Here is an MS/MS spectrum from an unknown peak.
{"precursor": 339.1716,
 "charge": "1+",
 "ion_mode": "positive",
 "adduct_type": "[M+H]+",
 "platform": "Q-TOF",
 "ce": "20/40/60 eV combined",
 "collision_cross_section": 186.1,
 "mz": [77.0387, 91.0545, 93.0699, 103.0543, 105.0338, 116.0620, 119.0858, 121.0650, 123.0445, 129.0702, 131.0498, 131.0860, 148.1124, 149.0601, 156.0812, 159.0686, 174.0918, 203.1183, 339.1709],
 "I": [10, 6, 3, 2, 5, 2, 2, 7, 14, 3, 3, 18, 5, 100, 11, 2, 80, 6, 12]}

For [M+H]+ the neutral molecule weighs 339.1716 - 1.0073 = 338.1643.
Mass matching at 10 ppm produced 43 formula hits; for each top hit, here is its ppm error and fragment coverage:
C17H23FN2O4 +0.4 ppm, 100%
C20H22N2O3 +3.8 ppm, 100%
C17H26N2O3S -6.2 ppm, 100%
C14H23N6O2P +6.8 ppm, 100%
C13H19FN8O2 +8.3 ppm, 100%
Result: C20H22N2O3 (+3.8 ppm, RDBE 11). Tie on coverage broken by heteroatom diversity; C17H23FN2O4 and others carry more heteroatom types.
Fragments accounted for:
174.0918 C11H12NO+, loss of C9H11NO2
156.0812 C11H10N+, loss of C9H13NO3
149.0601 C9H9O2+, loss of C11H14N2O
131.0860 C10H11+, loss of C10H12N2O3
123.0445 C7H7O2+, loss of C13H16N2O
Fragment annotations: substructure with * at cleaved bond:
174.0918 *C(=O)N1CCc2c(C)cccc2C1
149.0601 *Cc1ccc2c(c1)OCCO2
131.0860 *CCc1c(C)cccc1C*
The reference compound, Cc1cccc2c1CCN(C(=O)NCc1ccc3c(c1)OCCO3)C2, has the formula C20H22N2O3.
